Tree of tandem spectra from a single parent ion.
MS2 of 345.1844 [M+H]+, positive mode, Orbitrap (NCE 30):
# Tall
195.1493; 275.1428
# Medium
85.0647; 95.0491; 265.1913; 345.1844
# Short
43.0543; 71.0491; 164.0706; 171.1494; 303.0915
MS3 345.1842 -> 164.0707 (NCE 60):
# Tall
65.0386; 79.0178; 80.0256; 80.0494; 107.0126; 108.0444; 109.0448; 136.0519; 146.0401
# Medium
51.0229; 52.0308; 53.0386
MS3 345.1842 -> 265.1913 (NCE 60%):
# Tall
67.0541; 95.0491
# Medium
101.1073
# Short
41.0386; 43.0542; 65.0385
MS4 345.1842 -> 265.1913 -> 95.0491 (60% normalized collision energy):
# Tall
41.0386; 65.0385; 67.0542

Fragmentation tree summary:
C16H29N2O4S+ -(C7H19NO2S)-> C9H10NO2+
C16H29N2O4S+ -(CH4O2S)-> C15H25N2O2+ -(C9H18N2O)-> C6H7O+
{"formula": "C16H28N2O4S", "smiles": "C1CCN(C(=O)C2(S(C)(=O)=O)CCCC2)CCN1C(=O)C(C)C"}
